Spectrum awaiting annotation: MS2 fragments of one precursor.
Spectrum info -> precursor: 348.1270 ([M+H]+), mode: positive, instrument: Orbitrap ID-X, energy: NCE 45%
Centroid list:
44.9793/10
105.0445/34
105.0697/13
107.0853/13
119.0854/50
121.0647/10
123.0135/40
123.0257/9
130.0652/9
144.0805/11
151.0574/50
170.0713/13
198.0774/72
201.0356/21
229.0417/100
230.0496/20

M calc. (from [M+H]+): 348.1270 - 1.0073 = 347.1197 Da
Within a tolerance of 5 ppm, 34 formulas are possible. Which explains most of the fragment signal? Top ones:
C17H19FN3O2P -0.5 ppm, 62%
C18H19ClFN3O -1.0 ppm, 62%
C15H22FNO5S -1.6 ppm, 86%
C11H18F5N5S -1.7 ppm, 65%
C19H17N5S -2.1 ppm, 98%
Looks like C19H17N5S is the answer: fragments fit, -2.1 ppm, RDBE 14.
Reading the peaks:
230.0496 C10H8N5S+, loss of C9H10
229.0417 C10H7N5S+, loss of C9H11
198.0774 C10H8N5+, loss of C9H10S
151.0574 C9H11S+, loss of C10H7N5
119.0854 C9H11+, loss of C10H7N5S
Annotation: Cc1ccc(C)c(CSc2ccc3nnc(-c4cccnc4)n3n2)c1, C19H17N5S
